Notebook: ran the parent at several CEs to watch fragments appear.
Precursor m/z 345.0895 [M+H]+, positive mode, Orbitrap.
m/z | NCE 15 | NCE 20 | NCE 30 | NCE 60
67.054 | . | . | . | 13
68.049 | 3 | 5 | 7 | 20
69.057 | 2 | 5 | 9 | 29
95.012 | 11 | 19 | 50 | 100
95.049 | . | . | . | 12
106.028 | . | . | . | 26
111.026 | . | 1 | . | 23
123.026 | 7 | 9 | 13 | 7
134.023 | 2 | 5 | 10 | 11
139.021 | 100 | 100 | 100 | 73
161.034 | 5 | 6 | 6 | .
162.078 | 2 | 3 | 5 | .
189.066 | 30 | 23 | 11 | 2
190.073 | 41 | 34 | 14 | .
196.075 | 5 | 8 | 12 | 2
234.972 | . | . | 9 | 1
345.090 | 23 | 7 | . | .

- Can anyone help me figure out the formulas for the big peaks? 190.073 C10H10N2O2+, 189.066 C10H9N2O2+, 139.021 C7H7OS+, 134.023 C7H4NO2+, 111.026 C6H7S+, 106.028 C6H4NO+
- Provide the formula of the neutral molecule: C17H16N2O4S
- 2D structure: Cc1ccc(S(=O)(=O)c2nc(-c3ccco3)oc2NC2CC2)cc1
